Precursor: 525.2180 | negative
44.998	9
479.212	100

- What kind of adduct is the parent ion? [M+HCOO]-
- Give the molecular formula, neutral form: C26H32N4O3S
- Fragment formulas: 479.212 C26H31N4O3S-
- What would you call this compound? N-[2-(5-METHYL-1H-INDOL-3-YL)ETHYL]-4-(PYRROLIDIN-1-YL)-3-(PYRROLIDINE-1-SULFONYL)BENZAMIDE
- Predicted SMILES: Cc1ccc2[nH]cc(CCNC(=O)c3ccc(N4CCCC4)c(S(=O)(=O)N4CCCC4)c3)c2c1
- MS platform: Orbitrap ID-X
- Collision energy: 20% (normalized)
